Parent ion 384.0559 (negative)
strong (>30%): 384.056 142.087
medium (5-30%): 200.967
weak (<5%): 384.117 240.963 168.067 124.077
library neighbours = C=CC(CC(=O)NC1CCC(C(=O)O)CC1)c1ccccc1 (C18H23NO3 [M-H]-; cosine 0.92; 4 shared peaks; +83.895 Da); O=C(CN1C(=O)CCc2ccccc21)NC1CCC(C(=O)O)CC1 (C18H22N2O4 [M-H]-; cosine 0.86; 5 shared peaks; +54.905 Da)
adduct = [M-H]-
formula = C15H20BrN3O4
precursor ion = C15H19BrN3O4-
groups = carboxylic acid; methoxy; urea; pyridine; aryl bromide
smiles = COc1ncc(Br)cc1CNC(=O)NC1CCC(C(=O)O)CC1
name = 4-({[(5-bromo-2-methoxypyridin-3-yl)methyl]carbamoyl}amino)cyclohexane-1-carboxylic acid
instrument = Bruker timsTOF Pro 2
collision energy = 20 eV
ccs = 178.4
